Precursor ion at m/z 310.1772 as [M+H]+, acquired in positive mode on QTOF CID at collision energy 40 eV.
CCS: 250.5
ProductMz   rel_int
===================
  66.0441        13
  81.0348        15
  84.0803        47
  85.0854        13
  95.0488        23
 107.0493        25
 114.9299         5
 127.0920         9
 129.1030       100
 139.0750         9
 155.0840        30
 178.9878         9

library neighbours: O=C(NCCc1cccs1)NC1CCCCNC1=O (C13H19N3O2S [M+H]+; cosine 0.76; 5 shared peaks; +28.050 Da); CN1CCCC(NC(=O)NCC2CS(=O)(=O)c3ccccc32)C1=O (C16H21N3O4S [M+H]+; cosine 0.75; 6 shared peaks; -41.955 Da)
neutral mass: 309.1689
candidate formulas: C15H23N3O4 (+3.5 ppm), C15H23F4NO (-5.3 ppm), C16H24FN3S (+7.8 ppm); 22 CHNOPSFCl formulas within 10 ppm
formula: C15H23N3O4
smiles: COCCC(NC(=O)NC1CCCCNC1=O)c1ccco1
